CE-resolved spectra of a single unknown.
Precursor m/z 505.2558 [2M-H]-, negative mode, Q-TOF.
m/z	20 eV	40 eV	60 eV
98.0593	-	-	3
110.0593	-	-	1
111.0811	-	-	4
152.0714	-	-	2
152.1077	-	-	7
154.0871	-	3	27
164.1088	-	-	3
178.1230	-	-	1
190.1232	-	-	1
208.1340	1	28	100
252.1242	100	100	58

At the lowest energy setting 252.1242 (C13H18NO4-) is the base peak; at the highest, 208.1340 (C12H18NO2-) is.
- Peak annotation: 252.1242 C13H18NO4-, 208.1340 C12H18NO2-, 154.0871 C8H12NO2-
- Suggest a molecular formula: C13H19NO4
- Proposed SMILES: O=C(O)C1CCN(C(=O)C23CCCC2OCC3)C1
